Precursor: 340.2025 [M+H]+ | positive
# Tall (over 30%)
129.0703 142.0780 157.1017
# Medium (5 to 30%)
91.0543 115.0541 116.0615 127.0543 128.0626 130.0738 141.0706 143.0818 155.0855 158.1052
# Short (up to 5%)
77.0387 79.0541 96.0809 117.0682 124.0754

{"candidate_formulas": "C15H28F3N3S (-1.1 ppm), C14H31Cl2N5 (-1.3 ppm), C20H25N3O2 (+1.6 ppm), C16H21N9 (+9.5 ppm); 29 CHNOPSFCl formulas within 10 ppm", "formula": "C20H25N3O2", "fragments": "157.1017 C12H13+, 142.0780 C11H10+, 129.0703 C10H9+", "groups": "imide; secondary amine; urea; benzene ring", "smiles": "O=C1NC(=O)C2(CCC(NC3CC4CCCc5cccc3c54)CC2)N1", "instrument": "Bruker timsTOF Pro 2", "collision_energy": "60 eV", "ccs": "184.8"}
